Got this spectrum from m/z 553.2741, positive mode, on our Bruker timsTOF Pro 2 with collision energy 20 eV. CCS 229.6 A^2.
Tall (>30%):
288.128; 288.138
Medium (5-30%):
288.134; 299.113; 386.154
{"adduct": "[2M+Na]+", "neutral_mass": "265.1426", "formula": "C13H19N3O3", "precursor_ion": "C26H38N6NaO6+"}
